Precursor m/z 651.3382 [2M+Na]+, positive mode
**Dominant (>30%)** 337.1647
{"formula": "C17H22N4O2", "instrument": "Bruker timsTOF Pro 2", "collision_energy": "40 eV", "ccs": "252.3"}
